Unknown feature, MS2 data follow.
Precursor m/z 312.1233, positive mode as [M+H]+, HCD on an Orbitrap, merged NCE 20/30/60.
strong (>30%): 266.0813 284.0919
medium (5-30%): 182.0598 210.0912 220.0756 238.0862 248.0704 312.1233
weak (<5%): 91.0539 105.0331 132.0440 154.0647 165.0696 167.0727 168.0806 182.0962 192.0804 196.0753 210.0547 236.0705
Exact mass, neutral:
311.1158
PRECURSOR_FORMULA:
C18H18NO4+
Assign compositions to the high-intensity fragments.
284.0919 C16H14NO4+; 266.0813 C16H12NO3+; 238.0862 C15H12NO2+
Any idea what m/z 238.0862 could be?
C15H12NO2+
Which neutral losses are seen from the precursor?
C2H4 (ethylene) to 284.0919; C2H6O (ethanol) to 266.0813; C3H6O2 (C3H6O2 (methyl acetate or propionic acid)) to 238.0862
Elemental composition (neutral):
C18H17NO4
What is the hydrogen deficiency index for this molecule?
11
Substructure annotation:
ester, ketone, benzene ring, pyridine
Give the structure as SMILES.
CCOC(=O)c1cc2c(n(-c3ccccc3)c1=O)CCCC2=O
